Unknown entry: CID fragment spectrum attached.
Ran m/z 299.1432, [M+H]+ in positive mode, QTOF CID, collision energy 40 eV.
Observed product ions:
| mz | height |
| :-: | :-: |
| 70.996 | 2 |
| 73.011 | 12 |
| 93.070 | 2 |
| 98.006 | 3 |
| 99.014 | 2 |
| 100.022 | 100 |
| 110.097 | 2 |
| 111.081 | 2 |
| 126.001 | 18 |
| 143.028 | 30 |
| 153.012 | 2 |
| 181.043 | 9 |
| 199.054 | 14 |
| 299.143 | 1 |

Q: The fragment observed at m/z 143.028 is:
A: C5H7N2OS+
Q: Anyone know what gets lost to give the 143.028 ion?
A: C9H16O2
Q: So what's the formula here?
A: C14H22N2O3S
Q: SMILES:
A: CCOC1CC(CO)(NC(=O)c2scnc2C)C1(C)C
